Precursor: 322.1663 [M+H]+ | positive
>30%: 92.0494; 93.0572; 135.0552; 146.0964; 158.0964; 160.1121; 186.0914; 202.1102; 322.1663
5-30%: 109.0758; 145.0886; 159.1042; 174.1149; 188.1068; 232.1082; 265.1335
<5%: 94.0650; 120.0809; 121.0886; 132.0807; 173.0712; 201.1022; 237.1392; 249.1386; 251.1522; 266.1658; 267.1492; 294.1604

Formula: C18H19N5O
Fragments: 135.0552 C7H7N2O+; 109.0758 C6H9N2+; 94.0650 C6H8N+; 93.0572 C6H7N+; 92.0494 C6H6N+
Smiles: C(NC(=O)c1nnn(-c2ccc(C)cc2C)c1C)c1cccnc1
Name: 1-(2,4-dimethylphenyl)-5-methyl-N-(pyridin-3-ylmethyl)-1H-1,2,3-triazole-4-carboxamide
Instrument: Orbitrap ID-X
Collision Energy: NCE 30%
